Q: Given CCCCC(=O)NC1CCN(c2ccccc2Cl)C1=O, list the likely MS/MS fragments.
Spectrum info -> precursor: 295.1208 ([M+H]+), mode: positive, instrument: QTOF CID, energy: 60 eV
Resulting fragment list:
77.040 159 C6H5+
104.050 26 C7H6N+
105.058 32 C7H7N+
111.001 81 C6H4Cl+
130.066 67 C9H8N+
138.011 102 C7H5ClN+
140.027 999 C7H7ClN+
Collision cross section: 169.3
